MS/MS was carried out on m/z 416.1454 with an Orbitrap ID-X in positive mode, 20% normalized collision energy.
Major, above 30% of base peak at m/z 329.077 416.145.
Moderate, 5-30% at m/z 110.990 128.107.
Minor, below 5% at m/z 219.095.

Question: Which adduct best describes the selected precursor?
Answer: [M+H]+
Question: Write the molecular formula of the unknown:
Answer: C21H25N3O2S2
Question: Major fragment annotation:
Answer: 329.077 C17H17N2OS2+, 128.107 C7H14NO+, 110.990 C5H3OS+
Question: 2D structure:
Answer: C1CN(CCCN(C(=O)c2cccs2)c2nc3ccc(CC)cc3s2)CCO1
